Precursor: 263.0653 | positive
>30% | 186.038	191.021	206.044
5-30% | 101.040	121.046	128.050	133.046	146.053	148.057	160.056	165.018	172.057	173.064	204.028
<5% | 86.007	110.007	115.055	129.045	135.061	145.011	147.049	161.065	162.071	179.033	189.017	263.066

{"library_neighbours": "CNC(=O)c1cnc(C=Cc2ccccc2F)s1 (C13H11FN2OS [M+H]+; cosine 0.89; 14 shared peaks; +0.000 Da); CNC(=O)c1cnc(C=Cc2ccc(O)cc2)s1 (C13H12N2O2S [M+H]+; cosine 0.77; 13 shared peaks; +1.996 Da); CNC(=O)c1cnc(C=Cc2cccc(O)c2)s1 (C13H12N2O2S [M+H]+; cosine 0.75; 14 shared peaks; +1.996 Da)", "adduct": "[M+H]+", "candidate_formulas": "C13H11FN2OS (+1.6 ppm), C12H16ClFOS (-5.4 ppm), C14H12FO2P (+8.1 ppm); 36 CHNOPSFCl formulas within 10 ppm", "formula": "C13H11FN2OS", "fragments": "206.044 C11H9FNS+; 204.028 C11H7FNS+; 121.046 C8H6F+", "groups": "amide; benzene ring; thiazole; aryl fluoride", "smiles": "CNC(=O)c1cnc(C=Cc2ccc(F)cc2)s1", "instrument": "Bruker timsTOF Pro 2", "collision_energy": "40 eV", "ccs": "161.2"}
